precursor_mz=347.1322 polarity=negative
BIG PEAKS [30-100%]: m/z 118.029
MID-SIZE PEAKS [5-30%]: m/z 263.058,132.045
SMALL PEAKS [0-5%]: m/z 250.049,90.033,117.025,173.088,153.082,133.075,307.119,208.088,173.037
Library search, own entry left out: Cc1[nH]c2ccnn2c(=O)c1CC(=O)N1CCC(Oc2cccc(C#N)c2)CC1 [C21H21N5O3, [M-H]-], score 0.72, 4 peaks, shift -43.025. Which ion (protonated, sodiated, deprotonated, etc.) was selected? [M-H]-. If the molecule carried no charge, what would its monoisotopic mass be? 348.1398. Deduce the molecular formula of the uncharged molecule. C17H18F2N4O2. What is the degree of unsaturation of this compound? 10. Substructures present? amide, benzene ring, pyrazole. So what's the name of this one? N-[(1,3-benzoxazol-2-yl)methyl]-5-(difluoromethyl)-1-(2-methylpropyl)-1H-pyrazole-4-carboxamide. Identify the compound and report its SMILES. CC(C)Cn1ncc(C(=O)NCc2nc3ccccc3o2)c1C(F)F. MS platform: Bruker timsTOF Pro 2. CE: 40 eV. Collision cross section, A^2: 198.8.
